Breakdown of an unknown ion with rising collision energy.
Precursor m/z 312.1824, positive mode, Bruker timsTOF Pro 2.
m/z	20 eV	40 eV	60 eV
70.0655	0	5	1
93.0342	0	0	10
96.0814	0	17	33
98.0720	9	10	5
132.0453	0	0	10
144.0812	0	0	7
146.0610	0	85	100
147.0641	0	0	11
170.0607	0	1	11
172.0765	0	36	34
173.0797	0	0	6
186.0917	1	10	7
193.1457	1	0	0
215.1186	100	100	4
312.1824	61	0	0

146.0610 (C9H8NO+) becomes the base peak at high energy, while 215.1186 (C13H15N2O+) holds that role at low energy.
ADDUCT	[M+H]+
FRAGMENTS	215.1186 C13H15N2O+, 186.0917 C12H12NO+, 172.0765 C11H10NO+, 170.0607 C11H8NO+, 146.0610 C9H8NO+, 98.0720 C4H8N3+, 96.0814 C6H10N+
FORMULA	C17H21N5O
SMILES	C(c1nnc(C)n1C)N1CCCC(c2nc3ccccc3o2)C1
NAME	2-{1-[(4,5-dimethyl-4H-1,2,4-triazol-3-yl)methyl]piperidin-3-yl}-1,3-benzoxazole
